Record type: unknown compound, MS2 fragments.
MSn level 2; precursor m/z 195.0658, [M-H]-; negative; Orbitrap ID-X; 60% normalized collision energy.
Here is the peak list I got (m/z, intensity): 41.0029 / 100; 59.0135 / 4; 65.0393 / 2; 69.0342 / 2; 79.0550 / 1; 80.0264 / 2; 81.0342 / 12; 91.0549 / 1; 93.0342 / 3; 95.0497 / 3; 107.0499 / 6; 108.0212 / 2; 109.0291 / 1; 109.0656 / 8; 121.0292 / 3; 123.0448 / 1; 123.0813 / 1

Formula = C10H12O4
Smiles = Cc1oc(=O)ccc1CCCC(=O)O
